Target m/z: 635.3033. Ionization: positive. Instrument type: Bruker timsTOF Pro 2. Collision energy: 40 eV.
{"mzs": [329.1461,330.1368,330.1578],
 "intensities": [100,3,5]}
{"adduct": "[2M+Na]+", "neutral_mass": "306.1580", "formula": "C16H22N2O4", "precursor_ion": "C32H44N4NaO8+"}
